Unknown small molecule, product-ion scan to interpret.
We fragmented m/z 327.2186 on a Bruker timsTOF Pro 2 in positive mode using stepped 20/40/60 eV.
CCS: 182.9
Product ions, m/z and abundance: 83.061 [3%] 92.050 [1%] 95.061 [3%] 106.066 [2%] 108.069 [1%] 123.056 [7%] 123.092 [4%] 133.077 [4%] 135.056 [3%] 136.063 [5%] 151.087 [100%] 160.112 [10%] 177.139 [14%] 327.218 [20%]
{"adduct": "[M+H]+", "precursor_ion": "C19H27N4O+", "fragments": "177.139 C11H17N2+; 160.112 C11H14N+; 151.087 C8H11N2O+; 136.063 C7H8N2O+; 133.077 C8H9N2+; 123.092 C7H11N2+; 123.056 C6H7N2O+; 95.061 C5H7N2+", "formula": "C19H26N4O", "smiles": "C1CN(c2ccccc2)CCC1NC(=O)c1c(C)n[nH]c1C(C)C"}
